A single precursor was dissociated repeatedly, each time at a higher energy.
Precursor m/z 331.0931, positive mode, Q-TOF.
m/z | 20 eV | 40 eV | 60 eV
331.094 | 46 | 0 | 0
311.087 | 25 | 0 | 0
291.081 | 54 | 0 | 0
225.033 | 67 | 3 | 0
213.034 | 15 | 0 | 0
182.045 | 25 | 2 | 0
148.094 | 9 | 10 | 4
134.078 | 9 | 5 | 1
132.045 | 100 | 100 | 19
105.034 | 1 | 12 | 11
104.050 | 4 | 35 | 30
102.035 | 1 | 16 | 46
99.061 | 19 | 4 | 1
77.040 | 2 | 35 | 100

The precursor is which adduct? [M+H]+. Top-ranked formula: C14H16F2N2O3S. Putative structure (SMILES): CC1CN(S(=O)(=O)Cc2noc3ccccc23)CCC1(F)F.
